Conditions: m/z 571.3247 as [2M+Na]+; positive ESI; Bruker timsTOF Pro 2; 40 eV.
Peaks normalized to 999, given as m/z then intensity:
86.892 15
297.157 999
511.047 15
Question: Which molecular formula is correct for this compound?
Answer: C16H22N2O2
Question: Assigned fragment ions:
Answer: 297.157 C16H22N2NaO2+
